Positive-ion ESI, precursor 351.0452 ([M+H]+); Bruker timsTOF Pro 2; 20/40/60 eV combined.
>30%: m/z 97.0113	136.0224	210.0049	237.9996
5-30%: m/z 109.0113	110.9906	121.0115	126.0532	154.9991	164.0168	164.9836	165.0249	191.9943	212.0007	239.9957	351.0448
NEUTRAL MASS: 350.0371
FORMULA: C13H13F3N2O2S2
FRAGMENTS: 237.9996 C10H8NO2S2+; 164.0168 C8H6NOS+; 126.0532 C4H7F3N+
GROUPS: amide, thioether, thiophene, trifluoromethyl
SMILES: CN(CC(F)(F)F)C(=O)CSCc1cc(-c2cccs2)on1
